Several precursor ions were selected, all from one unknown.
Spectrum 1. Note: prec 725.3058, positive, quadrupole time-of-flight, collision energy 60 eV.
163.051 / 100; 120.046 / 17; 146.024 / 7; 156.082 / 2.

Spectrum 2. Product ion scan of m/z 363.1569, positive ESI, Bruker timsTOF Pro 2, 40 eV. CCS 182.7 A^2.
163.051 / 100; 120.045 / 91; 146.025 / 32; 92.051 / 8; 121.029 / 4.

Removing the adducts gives 362.1493 from 725.3058 as [2M+H]+, 362.1496 from 363.1569 as [M+H]+.
Question: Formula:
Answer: C19H18N6O2
Question: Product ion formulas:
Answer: from the [M+H]+ precursor, 163.051 C8H7N2O2+; 146.025 C8H4NO2+; 120.045 C7H6NO+; 92.051 C6H6N+
Question: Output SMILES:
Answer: NC(=O)Nc1ccc(C(=O)N2CC(n3cc(-c4ccccc4)nn3)C2)cc1
